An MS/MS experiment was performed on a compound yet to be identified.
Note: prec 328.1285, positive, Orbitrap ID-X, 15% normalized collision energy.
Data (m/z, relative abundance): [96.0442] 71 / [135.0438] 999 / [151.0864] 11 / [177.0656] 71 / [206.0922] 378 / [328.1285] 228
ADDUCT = [M+H]+
FORMULA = C17H17N3O4
SMILES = O=C(NCc1ccc2c(c1)OCO2)N1CC(Oc2cccnc2)C1
